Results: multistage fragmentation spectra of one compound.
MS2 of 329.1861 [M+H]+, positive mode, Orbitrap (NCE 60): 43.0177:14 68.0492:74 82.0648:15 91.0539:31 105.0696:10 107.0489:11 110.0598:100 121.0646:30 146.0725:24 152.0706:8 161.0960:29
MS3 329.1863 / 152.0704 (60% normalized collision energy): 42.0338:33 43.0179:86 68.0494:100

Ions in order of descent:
C19H25N2O3+, minus C11H15NO gives C8H10NO2+
- Assigned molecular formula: C19H24N2O3
- Annotation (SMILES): COc1ccc(C2CCN(C(=O)CCc3c(C)noc3C)C2)cc1
